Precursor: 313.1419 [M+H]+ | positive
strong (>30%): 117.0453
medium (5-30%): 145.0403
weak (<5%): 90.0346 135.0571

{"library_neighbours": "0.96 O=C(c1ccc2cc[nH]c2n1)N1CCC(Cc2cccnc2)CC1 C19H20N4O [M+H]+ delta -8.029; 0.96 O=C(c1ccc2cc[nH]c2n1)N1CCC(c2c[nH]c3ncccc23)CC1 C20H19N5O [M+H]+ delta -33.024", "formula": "C15H16N6O2", "groups": "amide, methoxy, pyridine, pyrrolidine", "smiles": "COC1CC(c2ncn[nH]2)N(C(=O)c2ccc3cc[nH]c3n2)C1", "instrument": "Bruker timsTOF Pro 2", "collision_energy": "40 eV", "ccs": "171.7"}
